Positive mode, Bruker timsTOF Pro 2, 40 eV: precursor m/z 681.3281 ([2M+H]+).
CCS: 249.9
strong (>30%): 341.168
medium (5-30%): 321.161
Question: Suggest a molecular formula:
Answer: C17H22F2N2O3
Question: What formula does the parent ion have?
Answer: C34H45F4N4O6+
Question: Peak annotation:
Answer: 321.161 C17H22FN2O3+
Question: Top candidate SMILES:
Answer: COc1ccc(C(=O)N2CCC3(CCCNC3)C2)c(OC(F)F)c1
Question: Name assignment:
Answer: 2-[2-(difluoromethoxy)-4-methoxybenzoyl]-2,7-diazaspiro[4.5]decane
